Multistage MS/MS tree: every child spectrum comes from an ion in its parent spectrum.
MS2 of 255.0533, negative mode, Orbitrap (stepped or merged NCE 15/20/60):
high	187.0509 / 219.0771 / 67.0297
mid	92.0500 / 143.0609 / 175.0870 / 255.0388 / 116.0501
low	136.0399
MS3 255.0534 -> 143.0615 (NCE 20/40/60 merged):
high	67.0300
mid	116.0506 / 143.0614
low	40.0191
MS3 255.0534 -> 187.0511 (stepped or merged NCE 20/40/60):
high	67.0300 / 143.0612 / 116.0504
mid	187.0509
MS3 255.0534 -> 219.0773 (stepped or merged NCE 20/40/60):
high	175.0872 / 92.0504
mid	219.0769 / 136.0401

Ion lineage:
C11H12ClN2O3- -(C2H5ClO3)-> C9H7N2-
C11H12ClN2O3- -(CH5ClO)-> C10H7N2O2-
C11H12ClN2O3- -(ClH)-> C11H11N2O3-
1. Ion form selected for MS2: [M+Cl]-
2. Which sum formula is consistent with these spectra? C11H12N2O3
3. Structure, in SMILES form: O=C(Nc1ccc(C(=O)O)cc1)NC1CC1
